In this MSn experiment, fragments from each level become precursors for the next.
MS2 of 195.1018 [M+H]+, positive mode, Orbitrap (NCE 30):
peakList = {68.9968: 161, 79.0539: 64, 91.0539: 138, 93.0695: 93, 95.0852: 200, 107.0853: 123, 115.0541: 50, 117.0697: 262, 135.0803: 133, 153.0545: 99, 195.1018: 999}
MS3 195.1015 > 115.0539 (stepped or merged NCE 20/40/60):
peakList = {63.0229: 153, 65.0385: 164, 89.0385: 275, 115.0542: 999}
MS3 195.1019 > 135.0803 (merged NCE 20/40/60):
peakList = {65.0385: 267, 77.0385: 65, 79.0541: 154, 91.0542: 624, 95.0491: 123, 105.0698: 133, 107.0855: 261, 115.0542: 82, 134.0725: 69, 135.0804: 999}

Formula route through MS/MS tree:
C11H15O3+ -(C2H8O3)-> C9H7+
C11H15O3+ -(C2H4O2)-> C9H11O+
Formula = C11H14O3
Smiles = c1(C=CCC)c(OC)cc(=O)oc1C
